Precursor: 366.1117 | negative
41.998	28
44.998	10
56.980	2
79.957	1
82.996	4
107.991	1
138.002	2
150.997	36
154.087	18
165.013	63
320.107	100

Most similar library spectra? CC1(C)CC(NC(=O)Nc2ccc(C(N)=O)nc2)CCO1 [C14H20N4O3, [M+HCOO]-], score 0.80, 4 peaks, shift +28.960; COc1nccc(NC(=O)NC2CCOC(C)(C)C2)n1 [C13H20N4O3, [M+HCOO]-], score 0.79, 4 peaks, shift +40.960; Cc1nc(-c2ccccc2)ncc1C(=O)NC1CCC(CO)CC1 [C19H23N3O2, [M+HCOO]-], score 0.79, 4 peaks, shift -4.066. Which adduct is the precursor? [M+HCOO]-. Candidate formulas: C9H22Cl2FN5O2 (+0.1 ppm), C16H12FN7 (-1.0 ppm), C15H16FN3O4 (+3.2 ppm), C15H19N3O3S (-3.8 ppm); 26 CHNOPSFCl formulas within 5 ppm. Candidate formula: C15H19N3O3S. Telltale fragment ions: 41.998 = cyanate. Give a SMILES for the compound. O=C(Cn1cnc2sccc2c1=O)NCC1(O)CCCCC1. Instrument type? Orbitrap ID-X, MSn scans merged into one pseudo-MS2. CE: merged NCE 15/20/40/60.
